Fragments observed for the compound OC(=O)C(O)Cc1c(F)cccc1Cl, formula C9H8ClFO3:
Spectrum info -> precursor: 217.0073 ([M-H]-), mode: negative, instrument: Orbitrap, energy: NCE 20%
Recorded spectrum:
#1 72.993, 137 <C2HO3->
#2 128.991, 68 <C6H3ClF->
#3 141.011, 335
#4 150.995, 39 <C8H4ClO->
#5 153.010, 810 <C8H6ClO->
#6 169.005, 999 <C8H6ClO2->
#7 197.000, 532 <C9H6ClO3->
